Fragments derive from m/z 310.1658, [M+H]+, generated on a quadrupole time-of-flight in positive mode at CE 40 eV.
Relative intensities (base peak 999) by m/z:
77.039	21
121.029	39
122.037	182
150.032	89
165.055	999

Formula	C16H23NO5
Smiles	COc1cccc(C(=O)NC(C)(C)C(C)(C)C(=O)O)c1OC
